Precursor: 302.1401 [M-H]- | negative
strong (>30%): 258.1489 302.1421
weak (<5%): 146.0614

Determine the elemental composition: C17H21NO4
Major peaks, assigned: 258.1489 C16H20NO2-; 146.0614 C9H8NO-
Functional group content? carboxylic acid, amide, benzene ring, pyrrolidine
Q: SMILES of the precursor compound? O=C(O)c1ccc(C(=O)N2CCC(C3CCOCC3)C2)cc1
Which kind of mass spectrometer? Bruker timsTOF Pro 2
Energy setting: stepped 20/40/60 eV
Collision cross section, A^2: 196.7
